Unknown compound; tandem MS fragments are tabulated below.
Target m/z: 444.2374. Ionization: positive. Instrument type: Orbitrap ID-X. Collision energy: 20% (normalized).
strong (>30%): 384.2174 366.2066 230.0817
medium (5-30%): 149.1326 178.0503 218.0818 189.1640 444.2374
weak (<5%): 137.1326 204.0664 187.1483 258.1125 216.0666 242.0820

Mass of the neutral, [M+H]+ basis: 444.2374 - 1.0073 = 443.2301 Da
Accurate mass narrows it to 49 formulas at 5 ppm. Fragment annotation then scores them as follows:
C25H33NO6 -1.5 ppm, 100%
C16H35FN5O6P -1.7 ppm, 96%
C17H35ClFN5O5 -2.1 ppm, 87%
The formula C25H33NO6 best accounts for the observed fragments, at -1.5 ppm and RDBE 10.
Explained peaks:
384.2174 C23H30NO4+, loss of acetic acid (C2H4O2)
366.2066 C23H28NO3+, loss of C2H6O3
230.0817 C13H12NO3+, loss of C12H22O3
178.0503 C9H8NO3+, loss of C16H26O3
149.1326 C11H17+, loss of C14H17NO6
Chemical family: Isoindoles and derivatives / Isoindoles
Organism(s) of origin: Stachybotrys chartarum
Identity: Chartarlactam K, C25H33NO6, structure N1Cc2c(cc(O)c3c2OC2(C3)C(C)CCC3C(C)(C)C(OC(C)=O)C(O)CC32C)C1=O.
